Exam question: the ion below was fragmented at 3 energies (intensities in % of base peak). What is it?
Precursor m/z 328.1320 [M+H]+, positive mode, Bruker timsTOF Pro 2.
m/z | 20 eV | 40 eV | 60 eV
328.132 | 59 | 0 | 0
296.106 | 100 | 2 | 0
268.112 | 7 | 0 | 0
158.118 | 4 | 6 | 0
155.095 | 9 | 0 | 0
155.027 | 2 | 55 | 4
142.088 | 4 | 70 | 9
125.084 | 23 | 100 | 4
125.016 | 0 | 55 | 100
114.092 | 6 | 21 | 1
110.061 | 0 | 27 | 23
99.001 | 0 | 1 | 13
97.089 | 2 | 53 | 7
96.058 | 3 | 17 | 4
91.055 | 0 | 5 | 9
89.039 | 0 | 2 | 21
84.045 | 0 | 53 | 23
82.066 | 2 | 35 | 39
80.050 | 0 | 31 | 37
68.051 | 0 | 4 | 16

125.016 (C7H6Cl+) becomes the base peak at high energy, while 296.106 (C15H19ClNO3+) holds that role at low energy.
1. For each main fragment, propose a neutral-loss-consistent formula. 296.106 C15H19ClNO3+, 155.027 C8H8ClO+, 142.088 C7H12NO2+, 125.084 C7H11NO+, 125.016 C7H6Cl+, 114.092 C6H12NO+, 110.061 C6H8NO+, 99.001 C5H4Cl+
2. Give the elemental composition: C16H22ClNO4
3. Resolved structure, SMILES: COCC1CC(OC)CN1C(=O)COc1ccc(Cl)cc1C
